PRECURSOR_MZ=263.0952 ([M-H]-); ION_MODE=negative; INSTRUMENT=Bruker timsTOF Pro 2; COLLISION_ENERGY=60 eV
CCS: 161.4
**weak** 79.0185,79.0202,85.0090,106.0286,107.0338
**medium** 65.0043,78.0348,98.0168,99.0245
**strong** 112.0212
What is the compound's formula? C12H13FN4O2
Suggested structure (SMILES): C(=O)(Cn1cc(F)ccc1=O)Nc1cc(C)nn1C
Which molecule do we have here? N-(1,3-dimethyl-1H-pyrazol-5-yl)-2-(5-fluoro-2-oxo-1,2-dihydropyridin-1-yl)acetamide
